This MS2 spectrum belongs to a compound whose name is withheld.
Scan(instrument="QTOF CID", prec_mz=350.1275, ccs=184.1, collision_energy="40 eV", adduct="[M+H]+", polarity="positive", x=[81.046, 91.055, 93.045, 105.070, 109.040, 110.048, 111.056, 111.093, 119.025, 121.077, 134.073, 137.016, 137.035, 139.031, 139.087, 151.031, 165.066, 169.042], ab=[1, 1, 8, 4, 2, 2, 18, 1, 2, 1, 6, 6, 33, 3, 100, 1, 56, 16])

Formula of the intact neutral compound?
C17H20ClN3O3
Assigned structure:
c1(Cl)ccc(C(COC)NC(=O)Nc2cccn(CC)c2=O)cc1
